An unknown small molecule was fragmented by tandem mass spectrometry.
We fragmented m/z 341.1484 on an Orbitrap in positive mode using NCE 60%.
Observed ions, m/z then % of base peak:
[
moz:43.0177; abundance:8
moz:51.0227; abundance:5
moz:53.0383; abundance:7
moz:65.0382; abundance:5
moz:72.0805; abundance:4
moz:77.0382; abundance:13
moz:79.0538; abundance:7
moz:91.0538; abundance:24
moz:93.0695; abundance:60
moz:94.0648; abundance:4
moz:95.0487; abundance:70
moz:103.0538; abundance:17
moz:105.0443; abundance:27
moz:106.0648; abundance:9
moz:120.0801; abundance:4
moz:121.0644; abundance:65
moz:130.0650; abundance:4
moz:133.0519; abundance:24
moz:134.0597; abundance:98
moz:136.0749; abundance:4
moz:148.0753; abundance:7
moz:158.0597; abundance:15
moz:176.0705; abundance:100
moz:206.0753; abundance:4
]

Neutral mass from [M+H]+: 341.1484 - 1.0073 = 340.1411 Da.
Taking C19H20N2O4 from the 33 candidates at 5 ppm (-3.5 ppm error, RDBE 11).
MS2 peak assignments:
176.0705 C10H10NO2+, loss of C9H11NO2
134.0597 C8H8NO+, loss of C11H13NO3
133.0519 C8H7NO+, loss of C11H14NO3
121.0644 C8H9O+, loss of C11H12N2O3
95.0487 C6H7O+, loss of C13H14N2O3
93.0695 C7H9+, loss of C12H12N2O4
91.0538 C7H7+, loss of C12H14N2O4
The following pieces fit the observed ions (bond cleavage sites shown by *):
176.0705 *Cc1ccc(-c2c(C)noc2C)o1
121.0644 *C(C)Oc1ccccc1
95.0487 *Oc1ccccc1
Annotation: Cc1noc(C)c1-c1ccc(CNC(=O)C(C)Oc2ccccc2)o1, C19H20N2O4
